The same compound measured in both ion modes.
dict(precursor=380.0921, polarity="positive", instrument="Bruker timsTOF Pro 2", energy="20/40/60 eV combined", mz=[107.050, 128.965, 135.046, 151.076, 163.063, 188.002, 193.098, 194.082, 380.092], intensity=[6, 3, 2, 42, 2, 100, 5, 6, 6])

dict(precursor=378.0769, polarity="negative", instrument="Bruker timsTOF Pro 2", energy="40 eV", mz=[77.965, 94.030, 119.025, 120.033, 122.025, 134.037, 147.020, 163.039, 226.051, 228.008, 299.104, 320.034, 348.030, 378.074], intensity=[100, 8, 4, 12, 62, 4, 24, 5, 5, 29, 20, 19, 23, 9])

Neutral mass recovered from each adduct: 379.0848 from 380.0921 as [M+H]+, 379.0842 from 378.0769 as [M-H]-.
1. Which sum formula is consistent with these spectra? C16H17N3O6S
2. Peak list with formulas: from the [M+H]+ precursor, 193.098 C10H13N2O2+, 151.076 C9H11O2+, 128.965 C4HO3S+, 107.050 C7H7O+
3. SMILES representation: COc1ccc(Cc2noc(-c3cc(S(N)(=O)=O)oc3C)n2)cc1OC
